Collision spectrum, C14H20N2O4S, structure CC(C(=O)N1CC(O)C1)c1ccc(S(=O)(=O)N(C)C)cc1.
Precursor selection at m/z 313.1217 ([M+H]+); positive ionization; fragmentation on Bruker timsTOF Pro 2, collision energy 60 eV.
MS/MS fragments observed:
tall [over 30%]: m/z 148.1125 [C10H14N+], 105.0698 [C8H9+], 103.0543 [C8H7+], 77.0384 [C6H5+], 133.0885 [C9H11N+], 104.0615 [C8H8+], 117.0577 [C8H7N+], 132.0811 [C9H10N+]
CCS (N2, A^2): 179.0
